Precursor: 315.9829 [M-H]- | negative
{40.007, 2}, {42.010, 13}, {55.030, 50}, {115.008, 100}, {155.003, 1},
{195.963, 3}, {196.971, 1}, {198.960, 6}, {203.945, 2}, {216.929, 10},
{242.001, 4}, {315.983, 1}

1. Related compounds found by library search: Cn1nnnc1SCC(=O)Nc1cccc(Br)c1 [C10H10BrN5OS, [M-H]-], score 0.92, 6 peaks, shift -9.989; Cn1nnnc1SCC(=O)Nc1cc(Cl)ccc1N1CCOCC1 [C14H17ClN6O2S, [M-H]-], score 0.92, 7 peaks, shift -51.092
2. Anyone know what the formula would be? C10H9Cl2N5OS
3. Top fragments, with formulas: 216.929 C8H3Cl2OS-; 115.008 C2H3N4S-
4. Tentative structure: Cn1nnnc1SCC(=O)Nc1ccc(Cl)cc1Cl
5. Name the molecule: N-(2,4-dichlorophenyl)-2-[(1-methyl-1H-tetrazol-5-yl)sulfanyl]acetamide
6. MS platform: Orbitrap ID-X
7. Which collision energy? NCE 30
